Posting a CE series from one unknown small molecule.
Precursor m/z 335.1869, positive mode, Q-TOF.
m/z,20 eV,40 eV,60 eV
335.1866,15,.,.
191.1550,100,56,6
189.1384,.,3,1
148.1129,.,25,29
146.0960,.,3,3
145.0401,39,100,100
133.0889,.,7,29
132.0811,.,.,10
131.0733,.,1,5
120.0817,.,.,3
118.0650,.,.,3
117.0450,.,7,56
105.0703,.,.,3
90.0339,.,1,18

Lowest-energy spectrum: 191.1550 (C12H19N2+) on top. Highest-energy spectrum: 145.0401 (C8H5N2O+) on top.
ADDUCT: [M+H]+
FORMULA: C20H22N4O
SMILES: Cc1cccc(N2CCN(C(=O)c3c[nH]c4ncccc34)CC2)c1C
NAME: 1-(2,3-dimethylphenyl)-4-{1H-pyrrolo[2,3-b]pyridine-3-carbonyl}piperazine
